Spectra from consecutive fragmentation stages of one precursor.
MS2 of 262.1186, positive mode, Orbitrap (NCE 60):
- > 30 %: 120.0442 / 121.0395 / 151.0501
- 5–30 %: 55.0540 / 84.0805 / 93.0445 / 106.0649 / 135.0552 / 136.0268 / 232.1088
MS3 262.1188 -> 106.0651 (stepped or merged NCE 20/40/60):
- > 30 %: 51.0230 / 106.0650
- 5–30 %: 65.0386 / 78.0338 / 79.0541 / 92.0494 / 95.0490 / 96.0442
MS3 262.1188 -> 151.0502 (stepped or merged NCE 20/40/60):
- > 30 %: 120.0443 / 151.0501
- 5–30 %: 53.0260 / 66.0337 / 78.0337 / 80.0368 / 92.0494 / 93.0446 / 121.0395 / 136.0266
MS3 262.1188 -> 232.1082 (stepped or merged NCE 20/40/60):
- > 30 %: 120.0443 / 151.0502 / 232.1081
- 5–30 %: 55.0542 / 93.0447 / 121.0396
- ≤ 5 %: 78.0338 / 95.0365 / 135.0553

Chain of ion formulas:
C13H16N3O3+ -(C6H9NO)-> C7H7N2O2+
C13H16N3O3+ -(CH2O)-> C12H14N3O2+
{"adduct": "[M+H]+", "formula": "C13H15N3O3", "smiles": "CCC1(c2nc(-c3ccncc3OC)no2)COC1"}
